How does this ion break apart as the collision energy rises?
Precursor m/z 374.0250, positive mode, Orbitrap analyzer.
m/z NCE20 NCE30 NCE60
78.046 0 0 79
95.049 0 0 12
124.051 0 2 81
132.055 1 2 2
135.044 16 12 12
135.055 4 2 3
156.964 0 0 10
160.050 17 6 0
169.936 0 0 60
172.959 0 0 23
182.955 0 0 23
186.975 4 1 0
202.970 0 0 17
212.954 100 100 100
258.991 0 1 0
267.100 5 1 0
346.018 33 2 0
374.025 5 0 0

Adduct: [M+H]+
Formula: C15H12BrN5O2
Smiles: COc1ccc(Br)c(C(=O)Nc2cccc(-c3nn[nH]n3)c2)c1
